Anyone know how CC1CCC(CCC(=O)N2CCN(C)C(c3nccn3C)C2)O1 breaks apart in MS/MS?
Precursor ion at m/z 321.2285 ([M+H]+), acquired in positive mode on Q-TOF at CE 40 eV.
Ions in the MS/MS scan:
moz = np.array([70.0651, 79.0549, 81.0702, 83.0606, 85.0286, 95.0860, 97.0764, 98.0843, 99.0923, 105.0701, 123.0812, 140.0947, 141.0919, 151.0870, 165.1024, 178.1230, 198.1488, 221.1649, 239.1760])
h = np.array([4, 7, 48, 80, 5, 45, 9, 26, 100, 2, 68, 2, 36, 4, 4, 10, 3, 24, 68])
label = ["C4H8N+", "C6H7+", "C6H9+", "C4H7N2+", "C4H5O2+", "C7H11+", "C5H9N2+", "C5H10N2+", "C5H11N2+", "C8H9+", "C8H11O+", "C7H12N2O+", "C8H13O2+", "C8H11N2O+", "C9H13N2O+", "C11H16NO+", "C11H20NO2+", "C13H21N2O+", "C13H23N2O2+"]
Collision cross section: 171.2
